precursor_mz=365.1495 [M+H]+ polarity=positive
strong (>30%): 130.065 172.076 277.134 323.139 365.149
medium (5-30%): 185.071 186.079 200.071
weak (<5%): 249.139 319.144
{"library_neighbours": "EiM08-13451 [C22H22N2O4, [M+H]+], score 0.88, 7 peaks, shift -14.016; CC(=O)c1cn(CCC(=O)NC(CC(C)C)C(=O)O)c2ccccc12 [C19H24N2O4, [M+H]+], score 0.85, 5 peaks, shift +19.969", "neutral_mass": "364.1423", "candidate_formulas": "C21H20N2O4 (-0.2 ppm), C12H22FN6O4P (-0.5 ppm), C15H21N6O3P (+2.6 ppm), C10H22F2N4O8 (+4.5 ppm); 47 CHNOPSFCl formulas within 5 ppm", "formula": "C21H20N2O4", "fragments": "323.139 C19H19N2O3+; 277.134 C18H17N2O+; 200.071 C12H10NO2+; 172.076 C11H10NO+; 130.065 C9H8N+", "groups": "carboxylic acid; amide; ketone; benzene ring; indole", "smiles": "CC(=O)c1cn(CC(=O)NC(Cc2ccccc2)C(=O)O)c2ccccc12", "name": "EiM08-11072", "instrument": "Orbitrap ID-X", "collision_energy": "NCE 20%"}
